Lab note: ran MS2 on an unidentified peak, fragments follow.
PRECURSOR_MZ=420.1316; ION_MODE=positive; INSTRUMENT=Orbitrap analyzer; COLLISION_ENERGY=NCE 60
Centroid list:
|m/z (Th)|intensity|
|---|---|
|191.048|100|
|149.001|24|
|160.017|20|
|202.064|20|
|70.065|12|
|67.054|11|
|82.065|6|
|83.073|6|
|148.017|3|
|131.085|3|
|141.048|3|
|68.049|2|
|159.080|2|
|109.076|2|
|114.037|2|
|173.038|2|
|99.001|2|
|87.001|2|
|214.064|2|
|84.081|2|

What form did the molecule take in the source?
[M+H]+
What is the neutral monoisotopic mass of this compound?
419.1239
What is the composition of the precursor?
C16H21F3N5O3S+
What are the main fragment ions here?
202.064 C7H12N3O2S+, 160.017 C4H6N3O2S+, 70.065 C4H8N+
The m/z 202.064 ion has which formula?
C7H12N3O2S+
Going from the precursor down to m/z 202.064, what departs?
C9H9F3N2O
From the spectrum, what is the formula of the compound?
C16H20F3N5O3S
DBE:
8
What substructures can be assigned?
sulfonamide; piperidine; imidazole; pyrimidine; trifluoromethyl
Any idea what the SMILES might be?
CC(C)n1cnc(S(=O)(=O)N2CCC(Oc3nccc(C(F)(F)F)n3)CC2)c1
Any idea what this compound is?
2-[(1-{[1-(propan-2-yl)-1H-imidazol-4-yl]sulfonyl}piperidin-4-yl)oxy]-4-(trifluoromethyl)pyrimidine
